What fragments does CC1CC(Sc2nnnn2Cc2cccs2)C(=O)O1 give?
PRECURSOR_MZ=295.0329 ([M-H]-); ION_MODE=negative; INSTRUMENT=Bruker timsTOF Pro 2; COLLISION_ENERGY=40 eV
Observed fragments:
71.9784 : 2; 82.9957 : 100 C4H3S-; 85.0113 : 24 C4H5S-; 129.0013 : 15 C5H5O2S-; 131.0182 : 8 C5H7O2S-; 137.0179 : 39; 166.9739 : 3; 167.0575 : 5; 179.0239 : 2
CCS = 160.0
